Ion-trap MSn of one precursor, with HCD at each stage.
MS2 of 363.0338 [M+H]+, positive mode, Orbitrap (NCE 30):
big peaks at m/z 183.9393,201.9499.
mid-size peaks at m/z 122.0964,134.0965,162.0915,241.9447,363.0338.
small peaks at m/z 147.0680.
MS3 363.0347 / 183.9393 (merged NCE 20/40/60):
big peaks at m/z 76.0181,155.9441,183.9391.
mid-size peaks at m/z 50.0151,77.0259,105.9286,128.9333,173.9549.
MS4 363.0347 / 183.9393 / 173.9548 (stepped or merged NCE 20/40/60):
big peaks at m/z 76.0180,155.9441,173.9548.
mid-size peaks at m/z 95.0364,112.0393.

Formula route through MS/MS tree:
C16H16BrN2O3+, minus C10H13NO2 gives C6H3BrNO+
Formula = C16H15BrN2O3
Smiles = Cc1cccc(N(C)C(=O)COC(=O)c2cncc(Br)c2)c1
